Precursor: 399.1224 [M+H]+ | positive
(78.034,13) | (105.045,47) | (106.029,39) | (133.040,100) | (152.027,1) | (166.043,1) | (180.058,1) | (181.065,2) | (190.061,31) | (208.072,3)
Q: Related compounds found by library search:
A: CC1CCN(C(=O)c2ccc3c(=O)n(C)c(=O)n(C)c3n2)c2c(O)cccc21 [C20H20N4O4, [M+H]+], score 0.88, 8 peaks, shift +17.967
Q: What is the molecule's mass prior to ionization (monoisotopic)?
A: 398.1146
Q: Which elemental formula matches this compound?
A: C20H19ClN4O3
Q: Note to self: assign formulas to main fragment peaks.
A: 190.061 C9H8N3O2+, 78.034 C5H4N+
Q: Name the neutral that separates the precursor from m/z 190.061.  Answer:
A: C11H12ClNO
Q: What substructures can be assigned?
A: amide, benzene ring, pyridine, pyrimidine, aryl chloride
Q: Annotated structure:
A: Cn1c(=O)c2ccc(C(=O)N3CCCCc4cc(Cl)ccc43)nc2n(C)c1=O
Q: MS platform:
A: Bruker timsTOF Pro 2
Q: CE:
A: 60 eV
Q: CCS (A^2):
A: 195.1
